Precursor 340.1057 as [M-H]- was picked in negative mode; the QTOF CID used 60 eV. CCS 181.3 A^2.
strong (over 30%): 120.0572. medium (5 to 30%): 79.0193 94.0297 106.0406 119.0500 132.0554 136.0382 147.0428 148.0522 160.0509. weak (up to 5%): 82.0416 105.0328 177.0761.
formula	C16H15N5O4
smiles	Cc1cc([N+](=O)[O-])ccc1C(=O)NCCc1nnc(-c2ccco2)[nH]1
